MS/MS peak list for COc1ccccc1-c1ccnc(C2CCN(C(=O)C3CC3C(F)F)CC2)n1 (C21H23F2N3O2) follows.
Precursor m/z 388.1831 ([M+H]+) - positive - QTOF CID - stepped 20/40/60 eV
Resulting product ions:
(71.0301, 3) C4H4F+
(91.0358, 9) C4H5F2+
(119.0308, 9) C5H5F2O+
(199.0873, 2)
(210.1159, 2)
(211.0873, 3)
(213.1032, 2)
(223.0873, 5)
(225.1021, 4) C14H13N2O+
(227.1186, 2)
(237.1030, 12)
(238.1102, 10) C15H14N2O+
(253.1342, 27)
(268.1455, 9)
(270.1608, 18)
(296.1401, 14) C17H18N3O2+
(368.1778, 6) C21H23FN3O2+
(388.1847, 100) C21H24F2N3O2+
